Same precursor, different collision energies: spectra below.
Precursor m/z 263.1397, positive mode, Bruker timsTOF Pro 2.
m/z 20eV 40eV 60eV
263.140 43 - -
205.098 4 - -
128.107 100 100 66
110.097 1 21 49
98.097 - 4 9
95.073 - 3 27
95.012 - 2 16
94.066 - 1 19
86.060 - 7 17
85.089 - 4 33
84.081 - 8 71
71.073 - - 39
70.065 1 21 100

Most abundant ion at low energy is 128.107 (C7H14NO+); at high energy it is 70.065 (C4H8N+).
ADDUCT	[M+H]+
FRAGMENTS	128.107 C7H14NO+; 110.097 C7H12N+; 95.073 C6H9N+; 94.066 C6H8N+; 86.060 C4H8NO+; 85.089 C5H11N+; 84.081 C5H10N+; 71.073 C4H9N+
FORMULA	C14H18N2O3
SMILES	CC1CN(Cc2cc(-c3ccco3)on2)CC(C)O1
